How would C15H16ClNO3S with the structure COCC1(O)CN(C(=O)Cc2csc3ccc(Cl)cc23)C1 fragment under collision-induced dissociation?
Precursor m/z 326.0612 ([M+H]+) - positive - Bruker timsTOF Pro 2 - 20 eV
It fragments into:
71.049 (9, C4H7O+), 86.060 (3, C4H8NO+), 100.076 (8, C5H10NO+), 118.087 (100, C5H12NO2+), 144.066 (4, C6H10NO3+), 180.988 (12, C9H6ClS+), 326.062 (98, C15H17ClNO3S+)
Collision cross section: 172.7
